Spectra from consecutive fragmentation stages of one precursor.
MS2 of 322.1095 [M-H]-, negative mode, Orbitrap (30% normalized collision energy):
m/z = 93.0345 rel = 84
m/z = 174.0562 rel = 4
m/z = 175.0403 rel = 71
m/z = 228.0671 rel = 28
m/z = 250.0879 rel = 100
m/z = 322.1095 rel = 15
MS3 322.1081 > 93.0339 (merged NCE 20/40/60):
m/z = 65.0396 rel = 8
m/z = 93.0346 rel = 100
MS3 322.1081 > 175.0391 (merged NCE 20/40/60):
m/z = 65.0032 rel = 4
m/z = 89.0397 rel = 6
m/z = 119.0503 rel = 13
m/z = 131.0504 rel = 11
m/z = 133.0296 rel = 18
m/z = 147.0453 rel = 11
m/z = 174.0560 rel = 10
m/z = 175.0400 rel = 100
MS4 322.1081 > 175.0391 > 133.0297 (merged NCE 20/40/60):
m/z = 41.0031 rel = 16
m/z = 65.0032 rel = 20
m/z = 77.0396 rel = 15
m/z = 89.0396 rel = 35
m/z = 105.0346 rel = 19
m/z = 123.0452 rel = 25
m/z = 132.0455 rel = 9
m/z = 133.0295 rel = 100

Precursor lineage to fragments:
C19H16NO4- -(C13H11NO3)-> C6H5O-
Suggest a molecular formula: C19H17NO4. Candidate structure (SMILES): c1c(C)c2ccc(NC(=O)C(C)Oc3ccccc3)cc2oc1=O. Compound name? N-(4-methyl-2-oxo-2H-chromen-7-yl)-2-phenoxypropanamide.
